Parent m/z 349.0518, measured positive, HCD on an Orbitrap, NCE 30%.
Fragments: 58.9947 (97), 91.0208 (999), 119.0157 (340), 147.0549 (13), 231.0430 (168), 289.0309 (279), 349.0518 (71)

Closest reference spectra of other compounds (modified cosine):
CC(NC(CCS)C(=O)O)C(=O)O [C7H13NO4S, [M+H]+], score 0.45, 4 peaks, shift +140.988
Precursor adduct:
[M+H]+
State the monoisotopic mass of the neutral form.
348.0448
Which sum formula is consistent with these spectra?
C15H13ClN4O2S
Rings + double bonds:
11
Structure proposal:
COC(=O)C(C)Sc1ccc2nnc(-c3ccc(Cl)cc3)n2n1
